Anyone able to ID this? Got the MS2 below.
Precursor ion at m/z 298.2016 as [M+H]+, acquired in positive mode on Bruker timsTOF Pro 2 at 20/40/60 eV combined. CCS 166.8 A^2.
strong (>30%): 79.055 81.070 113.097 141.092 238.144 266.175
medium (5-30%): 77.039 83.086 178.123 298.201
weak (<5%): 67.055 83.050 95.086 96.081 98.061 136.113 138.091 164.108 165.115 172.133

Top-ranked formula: C16H27NO4
Tentative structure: C1C(CCC(=O)O)CCCN1C(=O)C1(CCOC)CCC1
